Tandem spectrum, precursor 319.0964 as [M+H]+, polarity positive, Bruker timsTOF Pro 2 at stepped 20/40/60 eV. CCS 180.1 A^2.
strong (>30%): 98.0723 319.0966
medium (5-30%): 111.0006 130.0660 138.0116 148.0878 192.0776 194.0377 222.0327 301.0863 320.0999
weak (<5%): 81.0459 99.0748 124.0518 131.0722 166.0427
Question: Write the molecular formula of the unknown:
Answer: C15H15ClN4O2
Question: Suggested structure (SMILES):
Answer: Cc1cc(NC(=O)C2CCN(c3ccc(Cl)cc3)C2=O)[nH]n1
